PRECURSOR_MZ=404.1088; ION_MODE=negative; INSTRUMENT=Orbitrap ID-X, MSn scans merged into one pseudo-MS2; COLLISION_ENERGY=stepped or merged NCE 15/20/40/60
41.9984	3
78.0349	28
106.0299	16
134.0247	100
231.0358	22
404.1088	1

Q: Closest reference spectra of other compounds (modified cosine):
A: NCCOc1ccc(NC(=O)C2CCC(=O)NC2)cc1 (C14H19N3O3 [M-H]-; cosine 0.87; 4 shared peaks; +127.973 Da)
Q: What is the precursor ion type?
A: [M-H]-
Q: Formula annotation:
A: C22H19N3O3S
Q: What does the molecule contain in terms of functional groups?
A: amide, benzene ring, thiophene
Q: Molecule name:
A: N-(4-{[5-(2-METHYLPHENYL)-1,3,4-OXADIAZOL-2-YL]METHOXY}PHENYL)-2-(THIOPHEN-2-YL)ACETAMIDE
Q: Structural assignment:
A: Cc1ccccc1-c1nnc(COc2ccc(NC(=O)Cc3cccs3)cc2)o1
